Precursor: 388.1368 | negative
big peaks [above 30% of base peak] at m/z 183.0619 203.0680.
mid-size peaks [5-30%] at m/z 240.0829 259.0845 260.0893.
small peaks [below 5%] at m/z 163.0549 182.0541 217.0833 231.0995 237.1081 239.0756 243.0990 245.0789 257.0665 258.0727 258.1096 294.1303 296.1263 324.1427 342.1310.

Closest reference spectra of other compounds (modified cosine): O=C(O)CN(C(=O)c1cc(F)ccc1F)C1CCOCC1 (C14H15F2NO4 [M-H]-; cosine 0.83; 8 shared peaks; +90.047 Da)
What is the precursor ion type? [M-H]-
Top-ranked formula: C21H21F2NO4
Substructures: carboxylic acid, amide, benzene ring, aryl fluoride
In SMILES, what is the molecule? Cc1cc(F)ccc1-c1ccc(C(=O)N(CC(=O)O)C2CCOCC2)cc1F
Which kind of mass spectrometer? Bruker timsTOF Pro 2
CE: 40 eV
Collision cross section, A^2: 199.8
